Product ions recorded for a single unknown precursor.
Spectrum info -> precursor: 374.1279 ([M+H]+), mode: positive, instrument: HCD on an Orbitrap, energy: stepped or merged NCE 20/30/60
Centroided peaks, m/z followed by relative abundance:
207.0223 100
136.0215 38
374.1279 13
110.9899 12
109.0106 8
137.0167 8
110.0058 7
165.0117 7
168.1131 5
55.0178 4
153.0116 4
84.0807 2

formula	C17H19N5O3S
smiles	Cc1noc(C2CCN(C(=O)CCc3nnc(-c4ccsc4)o3)CC2)n1
